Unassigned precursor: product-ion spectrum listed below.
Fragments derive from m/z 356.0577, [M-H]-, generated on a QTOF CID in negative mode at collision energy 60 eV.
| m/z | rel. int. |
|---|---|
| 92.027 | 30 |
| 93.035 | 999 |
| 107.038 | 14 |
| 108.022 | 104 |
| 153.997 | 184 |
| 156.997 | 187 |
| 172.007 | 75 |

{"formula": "C16H14F3NO3S", "smiles": "O=S(=O)(NC1CCc2cc(F)ccc21)c1ccccc1OC(F)F"}
